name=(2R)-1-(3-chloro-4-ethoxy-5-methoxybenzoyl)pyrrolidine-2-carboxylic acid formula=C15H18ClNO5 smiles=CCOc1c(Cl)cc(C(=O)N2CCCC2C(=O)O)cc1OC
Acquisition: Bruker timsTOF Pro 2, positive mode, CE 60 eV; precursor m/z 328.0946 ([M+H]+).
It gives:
**INTENSE, 30-100%** 185.001 157.006 141.982 129.011 113.987 99.000 94.042 85.993 79.019
**MODERATE, 5-30%** 169.977 111.000 106.006 101.016 93.035 88.980
**FAINT, 0-5%** 128.050 126.995
